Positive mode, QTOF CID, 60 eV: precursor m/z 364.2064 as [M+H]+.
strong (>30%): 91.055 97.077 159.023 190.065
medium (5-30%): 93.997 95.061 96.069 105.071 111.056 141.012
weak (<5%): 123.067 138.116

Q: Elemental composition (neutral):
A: C19H29N3O2S
Q: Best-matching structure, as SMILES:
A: Cc1nn(C(C)C)c(C)c1S(=O)(=O)N(C)C(c1ccccc1)C(C)C
